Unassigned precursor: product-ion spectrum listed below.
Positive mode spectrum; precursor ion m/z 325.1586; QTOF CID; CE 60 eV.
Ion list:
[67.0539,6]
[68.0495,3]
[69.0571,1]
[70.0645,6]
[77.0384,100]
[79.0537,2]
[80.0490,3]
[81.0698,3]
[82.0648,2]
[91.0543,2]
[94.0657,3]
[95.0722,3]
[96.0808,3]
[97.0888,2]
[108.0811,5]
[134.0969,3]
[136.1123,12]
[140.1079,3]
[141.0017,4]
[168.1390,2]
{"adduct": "[M+H]+", "formula": "C16H24N2O3S", "smiles": "N1(C2CCCC2NS(=O)(=O)c2ccccc2)CCC(OC)C1"}
